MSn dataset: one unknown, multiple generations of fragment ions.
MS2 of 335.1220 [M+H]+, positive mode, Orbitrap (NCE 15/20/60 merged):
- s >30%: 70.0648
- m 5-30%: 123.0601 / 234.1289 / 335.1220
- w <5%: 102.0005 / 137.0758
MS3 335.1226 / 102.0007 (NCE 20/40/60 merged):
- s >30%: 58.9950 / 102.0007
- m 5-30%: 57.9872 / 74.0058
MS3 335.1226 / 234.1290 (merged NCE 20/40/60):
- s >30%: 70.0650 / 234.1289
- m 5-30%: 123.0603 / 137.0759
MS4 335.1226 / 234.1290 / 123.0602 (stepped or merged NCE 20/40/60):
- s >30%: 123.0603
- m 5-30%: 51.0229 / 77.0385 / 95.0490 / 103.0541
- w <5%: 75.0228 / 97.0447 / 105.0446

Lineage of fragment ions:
C17H20FN2O2S+, minus C14H16FNO gives C3H4NOS+
C17H20FN2O2S+, minus C3H3NOS gives C14H17FNO+, minus C6H9NO gives C8H8F+
1. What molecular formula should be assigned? C17H19FN2O2S
2. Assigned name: 3-(3-fluoro-4-methylphenyl)-1-[3-(1,3-thiazol-2-yloxy)pyrrolidin-1-yl]propan-1-one
3. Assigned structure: Cc1ccc(CCC(=O)N2CCC(Oc3nccs3)C2)cc1F
